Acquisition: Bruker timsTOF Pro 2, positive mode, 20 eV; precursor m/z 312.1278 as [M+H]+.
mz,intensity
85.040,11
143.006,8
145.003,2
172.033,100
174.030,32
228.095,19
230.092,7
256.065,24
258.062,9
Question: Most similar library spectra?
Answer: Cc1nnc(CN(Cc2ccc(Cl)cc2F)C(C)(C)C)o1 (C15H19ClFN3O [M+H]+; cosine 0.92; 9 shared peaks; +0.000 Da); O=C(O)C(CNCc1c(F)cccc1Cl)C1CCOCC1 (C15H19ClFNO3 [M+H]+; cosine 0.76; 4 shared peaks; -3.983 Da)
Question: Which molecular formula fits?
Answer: C15H19ClFN3O
Question: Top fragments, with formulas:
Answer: 256.065 C11H12ClFN3O+; 228.095 C12H16ClFN+; 172.033 C8H8ClFN+
Question: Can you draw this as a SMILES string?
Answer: Cc1nnc(CN(Cc2cc(F)ccc2Cl)C(C)(C)C)o1
Question: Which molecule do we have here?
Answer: tert-butyl[(2-chloro-5-fluorophenyl)methyl][(5-methyl-1,3,4-oxadiazol-2-yl)methyl]amine
